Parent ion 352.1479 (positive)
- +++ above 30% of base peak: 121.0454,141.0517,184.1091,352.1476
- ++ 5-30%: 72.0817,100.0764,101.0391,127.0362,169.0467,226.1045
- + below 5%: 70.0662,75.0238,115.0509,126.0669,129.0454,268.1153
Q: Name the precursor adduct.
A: [M+H]+
Q: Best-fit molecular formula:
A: C17H19F2N3O3
Q: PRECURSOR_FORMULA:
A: C17H20F2N3O3+
Q: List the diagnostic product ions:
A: 100.0764 = methylene-morpholinium
Q: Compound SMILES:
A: Cc1noc(C2CN(C(=O)CCc3cc(F)ccc3F)CC(C)O2)n1
Q: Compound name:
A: 3-(2,5-difluorophenyl)-1-[(2R,6R)-2-methyl-6-(3-methyl-1,2,4-oxadiazol-5-yl)morpholin-4-yl]propan-1-one
Q: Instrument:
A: Bruker timsTOF Pro 2
Q: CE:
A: 20/40/60 eV combined
Q: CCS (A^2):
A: 168.8
